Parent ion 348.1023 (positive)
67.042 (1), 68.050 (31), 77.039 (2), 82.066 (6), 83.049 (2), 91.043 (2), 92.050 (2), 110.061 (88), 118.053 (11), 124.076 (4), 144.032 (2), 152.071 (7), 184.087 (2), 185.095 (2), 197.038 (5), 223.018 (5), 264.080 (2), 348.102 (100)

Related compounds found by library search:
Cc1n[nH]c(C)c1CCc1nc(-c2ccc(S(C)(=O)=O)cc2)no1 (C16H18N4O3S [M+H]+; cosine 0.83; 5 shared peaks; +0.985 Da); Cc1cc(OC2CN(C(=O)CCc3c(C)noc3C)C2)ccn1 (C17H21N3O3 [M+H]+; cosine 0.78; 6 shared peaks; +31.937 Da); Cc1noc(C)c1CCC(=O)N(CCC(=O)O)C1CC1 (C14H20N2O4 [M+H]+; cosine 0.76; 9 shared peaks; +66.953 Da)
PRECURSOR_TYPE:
[M+H]+
Mass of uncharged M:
347.0940
Candidate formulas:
C8H19ClFN7O3S (+2.2 ppm), C16H17N3O4S (+3.0 ppm), C11H24Cl2N3O3P (+5.2 ppm), C12H21F3NO3PS (+5.3 ppm); 88 CHNOPSFCl formulas within 10 ppm
What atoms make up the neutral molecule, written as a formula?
C16H17N3O4S
Parent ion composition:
C16H18N3O4S+
Which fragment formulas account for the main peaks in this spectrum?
118.053 C7H6N2+; 110.061 C6H8NO+; 68.050 C4H6N+
Molecular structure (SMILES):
S(C)(=O)(=O)c1ccc(-c2noc(CCc3c(C)noc3C)n2)cc1
Instrument:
Bruker timsTOF Pro 2
Which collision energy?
20/40/60 eV combined
Collision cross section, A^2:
189.1
